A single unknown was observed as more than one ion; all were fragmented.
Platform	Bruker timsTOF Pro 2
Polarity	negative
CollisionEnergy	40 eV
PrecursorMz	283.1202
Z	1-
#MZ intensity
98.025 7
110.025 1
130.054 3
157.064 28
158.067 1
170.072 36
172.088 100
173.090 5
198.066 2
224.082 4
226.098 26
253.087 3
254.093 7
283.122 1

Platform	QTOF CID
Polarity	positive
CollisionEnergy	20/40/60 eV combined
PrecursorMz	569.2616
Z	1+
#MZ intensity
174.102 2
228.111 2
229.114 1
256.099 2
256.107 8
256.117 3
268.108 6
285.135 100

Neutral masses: 284.1275 from 283.1202 as [M-H]-; 284.1272 from 569.2616 as [2M+H]+.
Formula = C15H16N4O2
Fragments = from the [2M+H]+ precursor, 285.135 C15H17N4O2+; 268.108 C15H14N3O2+; 256.107 C14H14N3O2+
Smiles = Cn1ccnc1-c1cccc(NC(=O)C2CNC(=O)C2)c1
